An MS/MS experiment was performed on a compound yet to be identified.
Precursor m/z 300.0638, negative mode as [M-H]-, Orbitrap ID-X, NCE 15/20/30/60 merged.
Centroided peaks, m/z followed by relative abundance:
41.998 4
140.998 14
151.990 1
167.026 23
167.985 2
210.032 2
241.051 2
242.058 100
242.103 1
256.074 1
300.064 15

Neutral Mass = 301.0717
Precursor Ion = C13H15ClNO5-
Formula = C13H16ClNO5
Rdbe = 6
Groups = carboxylic acid; amide; methoxy; benzene ring; aryl chloride
Smiles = COC(C)(C)C(=O)Nc1ccc(OCC(=O)O)c(Cl)c1
